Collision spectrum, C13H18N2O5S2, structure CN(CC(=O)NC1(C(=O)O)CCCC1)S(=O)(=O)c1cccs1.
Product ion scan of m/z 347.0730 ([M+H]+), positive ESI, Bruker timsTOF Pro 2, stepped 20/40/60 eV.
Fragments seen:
**over 30%** 146.958; 190.000; 301.068
**5 to 30%** 98.990
**up to 5%** 82.995; 84.081
